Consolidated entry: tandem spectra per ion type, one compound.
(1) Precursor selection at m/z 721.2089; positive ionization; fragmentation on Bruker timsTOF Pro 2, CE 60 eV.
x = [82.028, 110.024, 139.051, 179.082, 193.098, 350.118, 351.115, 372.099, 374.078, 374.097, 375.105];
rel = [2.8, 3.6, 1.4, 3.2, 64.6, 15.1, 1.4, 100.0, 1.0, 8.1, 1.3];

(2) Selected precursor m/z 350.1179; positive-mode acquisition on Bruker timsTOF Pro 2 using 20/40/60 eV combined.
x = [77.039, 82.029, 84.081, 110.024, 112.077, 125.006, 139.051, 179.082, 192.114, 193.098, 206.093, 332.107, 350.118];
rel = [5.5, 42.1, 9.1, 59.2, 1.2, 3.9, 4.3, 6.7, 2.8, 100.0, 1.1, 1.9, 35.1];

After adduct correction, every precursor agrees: 349.1098 from 721.2089 as [2M+Na]+; 349.1106 from 350.1179 as [M+H]+.
Formula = C16H19N3O4S
Fragments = from the [2M+Na]+ precursor, 372.099 C16H19N3NaO4S+; 193.098 C10H13N2O2+; 179.082 C9H11N2O2+; 110.024 C5H4NO2+
Smiles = O=S(=O)(NC1CCCN(C(=O)c2cc(C)no2)C1)c1ccccc1
Name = N-[1-(3-methyl-1,2-oxazole-5-carbonyl)piperidin-3-yl]benzenesulfonamide
